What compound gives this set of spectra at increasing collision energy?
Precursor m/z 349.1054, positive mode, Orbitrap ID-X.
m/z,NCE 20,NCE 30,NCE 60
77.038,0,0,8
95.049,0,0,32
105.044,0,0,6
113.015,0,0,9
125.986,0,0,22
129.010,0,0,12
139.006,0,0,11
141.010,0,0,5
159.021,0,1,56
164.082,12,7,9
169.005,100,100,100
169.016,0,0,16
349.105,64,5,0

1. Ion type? [M+H]+
2. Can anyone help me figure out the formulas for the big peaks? 169.005 C8H6ClO2+; 164.082 C8H10N3O+; 129.010 C6H6ClO+
3. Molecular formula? C16H17ClN4O3
4. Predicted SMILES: COc1cc(C(=O)NC2CCN(c3cc(=O)[nH]cn3)C2)ccc1Cl
